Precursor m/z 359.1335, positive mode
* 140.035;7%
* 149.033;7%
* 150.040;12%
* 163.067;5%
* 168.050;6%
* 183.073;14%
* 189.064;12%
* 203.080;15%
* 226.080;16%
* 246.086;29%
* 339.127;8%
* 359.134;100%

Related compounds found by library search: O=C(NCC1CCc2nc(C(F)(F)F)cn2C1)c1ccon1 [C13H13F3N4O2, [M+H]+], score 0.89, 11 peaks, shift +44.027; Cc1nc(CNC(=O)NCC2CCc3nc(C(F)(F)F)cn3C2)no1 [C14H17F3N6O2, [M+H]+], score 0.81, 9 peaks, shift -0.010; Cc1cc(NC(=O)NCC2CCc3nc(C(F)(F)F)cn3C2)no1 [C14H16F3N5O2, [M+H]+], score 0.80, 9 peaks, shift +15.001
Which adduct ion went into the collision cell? [M+H]+
Uncharged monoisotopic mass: 358.1253
Formulas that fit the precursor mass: C13H22F3N2O4P (-2.0 ppm), C15H17F3N4O3 (+2.6 ppm), C13H23FO10 (-3.6 ppm), C21H15FN4O (+9.0 ppm); 88 CHNOPSFCl formulas within 10 ppm
Proposed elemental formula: C15H17F3N4O3
Suggested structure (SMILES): COCc1cc(C(=O)NCC2CCc3nc(C(F)(F)F)cn3C2)no1
MS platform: Bruker timsTOF Pro 2
Which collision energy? stepped 20/40/60 eV
Collision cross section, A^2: 176.4
